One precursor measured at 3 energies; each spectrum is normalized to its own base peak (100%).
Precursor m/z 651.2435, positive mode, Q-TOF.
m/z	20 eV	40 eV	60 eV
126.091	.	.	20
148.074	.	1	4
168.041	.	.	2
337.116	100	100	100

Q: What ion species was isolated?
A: [2M+Na]+
Q: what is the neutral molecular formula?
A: C17H18N2O4
Q: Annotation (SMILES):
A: O=C(O)CC1CCCN(C(=O)c2cc(-c3ccccc3)on2)C1
